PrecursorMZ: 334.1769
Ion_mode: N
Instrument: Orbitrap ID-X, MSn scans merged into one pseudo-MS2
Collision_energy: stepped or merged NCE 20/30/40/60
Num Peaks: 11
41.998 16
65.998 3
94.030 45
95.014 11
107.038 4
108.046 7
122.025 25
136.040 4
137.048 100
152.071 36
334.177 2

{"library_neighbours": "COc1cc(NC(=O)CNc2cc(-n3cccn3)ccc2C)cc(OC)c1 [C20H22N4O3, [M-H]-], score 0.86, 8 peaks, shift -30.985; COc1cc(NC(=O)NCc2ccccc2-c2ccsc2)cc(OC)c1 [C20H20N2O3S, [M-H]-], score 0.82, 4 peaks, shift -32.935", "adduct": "[M-H]-", "candidate_formulas": "C17H25N3O4 (-1.0 ppm), C12H26ClN7O2 (+1.6 ppm), C10H22FN9O3 (+3.6 ppm), C17H28ClF2NO (+4.3 ppm), C18H21N7 (-5.0 ppm); 15 CHNOPSFCl formulas within 5 ppm", "formula": "C17H25N3O4", "diagnostic_ions": "41.998 = cyanate", "rdbe": "7", "groups": "methoxy, tertiary amine, urea, benzene ring", "smiles": "COc1cc(NC(=O)NC2CN(C3CCOCC3)C2)cc(OC)c1"}
